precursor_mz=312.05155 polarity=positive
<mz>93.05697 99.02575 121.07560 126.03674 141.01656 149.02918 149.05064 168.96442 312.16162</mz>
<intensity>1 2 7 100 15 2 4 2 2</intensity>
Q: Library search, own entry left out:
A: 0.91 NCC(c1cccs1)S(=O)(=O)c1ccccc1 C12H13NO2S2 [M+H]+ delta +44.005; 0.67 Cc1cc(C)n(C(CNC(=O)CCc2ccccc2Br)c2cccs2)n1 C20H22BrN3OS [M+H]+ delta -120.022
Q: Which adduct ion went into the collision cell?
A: [M+H]+
Q: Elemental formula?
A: C14H14FNO2S2
Q: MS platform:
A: Orbitrap ID-X
Q: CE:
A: NCE 30
